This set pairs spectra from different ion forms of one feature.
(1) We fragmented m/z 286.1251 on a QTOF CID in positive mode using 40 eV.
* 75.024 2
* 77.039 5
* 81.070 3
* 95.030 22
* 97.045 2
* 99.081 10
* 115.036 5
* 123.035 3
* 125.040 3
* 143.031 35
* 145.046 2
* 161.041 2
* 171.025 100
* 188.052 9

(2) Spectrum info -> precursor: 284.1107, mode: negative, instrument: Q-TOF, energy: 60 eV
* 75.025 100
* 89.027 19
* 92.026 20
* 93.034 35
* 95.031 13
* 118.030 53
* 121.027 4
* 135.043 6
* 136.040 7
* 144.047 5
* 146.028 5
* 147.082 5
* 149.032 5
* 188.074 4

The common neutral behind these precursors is 285.1178 from 286.1251 as [M+H]+; 285.1180 from 284.1107 as [M-H]-.
- Best-fit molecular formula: C14H17F2NO3
- Note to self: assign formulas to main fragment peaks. from the [M-H]- precursor, 118.030 C7H4NO-; 93.034 C6H5O-; 92.026 C6H4O-; 89.027 C6H3N-; 75.025 C6H3-
- Top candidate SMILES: c1cc(OC(F)F)cc(C(=O)NC2(C)CCOC2C)c1
